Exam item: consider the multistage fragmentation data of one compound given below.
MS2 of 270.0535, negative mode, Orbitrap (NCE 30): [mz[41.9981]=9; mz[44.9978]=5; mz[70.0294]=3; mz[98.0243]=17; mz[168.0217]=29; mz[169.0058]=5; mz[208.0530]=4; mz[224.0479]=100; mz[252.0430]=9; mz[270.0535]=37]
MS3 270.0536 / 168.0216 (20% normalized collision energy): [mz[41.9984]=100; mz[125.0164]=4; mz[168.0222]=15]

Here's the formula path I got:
C12H13ClNO4-, minus C4H6O3 gives C8H7ClNO-
adduct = [M-H]-
formula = C12H14ClNO4
smiles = Cc1ccc(C(=O)NCC(C)(O)C(=O)O)cc1Cl
name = 3-[(3-chloro-4-methylphenyl)formamido]-2-hydroxy-2-methylpropanoic acid
